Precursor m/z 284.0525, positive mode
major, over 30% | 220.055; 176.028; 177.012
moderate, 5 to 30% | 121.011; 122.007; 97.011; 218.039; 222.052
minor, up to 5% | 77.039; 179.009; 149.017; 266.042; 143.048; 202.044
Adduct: [M+H]+
Mass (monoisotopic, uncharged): 283.0449
Which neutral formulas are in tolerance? C9H7F2N7S (+0.2 ppm), C11H13N3O2S2 (+1.1 ppm), C6H8F3N7OS (-3.9 ppm), C19H6FNO (+6.6 ppm); 44 CHNOPSFCl formulas within 10 ppm
Formula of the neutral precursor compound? C11H13N3O2S2
State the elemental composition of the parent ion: C11H14N3O2S2+
Give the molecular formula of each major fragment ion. 220.055 C10H10N3OS+, 218.039 C10H8N3OS+, 177.012 C8H5N2OS+, 176.028 C8H6N3S+, 149.017 C7H5N2S+
Give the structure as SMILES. CS(=O)CCNC(=O)c1cc(-c2cccs2)n[nH]1
MS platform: Bruker timsTOF Pro 2
CE: stepped 20/40/60 eV
Collision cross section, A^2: 163.3
